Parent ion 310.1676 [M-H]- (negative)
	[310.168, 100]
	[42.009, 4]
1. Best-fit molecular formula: C17H21N5O
2. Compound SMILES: O=C(N1CCC(c2nn[nH]n2)C1)C1(c2ccccc2)CCCC1
3. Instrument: Orbitrap ID-X
4. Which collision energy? 20% (normalized)
